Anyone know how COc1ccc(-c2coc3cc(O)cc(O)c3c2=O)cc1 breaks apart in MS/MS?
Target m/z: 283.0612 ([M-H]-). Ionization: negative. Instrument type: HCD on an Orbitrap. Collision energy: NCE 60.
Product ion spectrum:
strong (over 30%) at m/z 239.0341 [C14H7O4-] 267.0288 [C15H7O5-] 211.0393 132.0213 [C8H4O2-] 268.0367 [C15H8O5-].
medium (5 to 30%) at m/z 223.0392 [C14H7O3-] 195.0444 240.0419 [C14H8O4-] 167.0497 212.0471 135.0083 184.0524 91.0184 [C6H3O-] 224.0473 [C14H8O3-] 226.0262 196.0521.
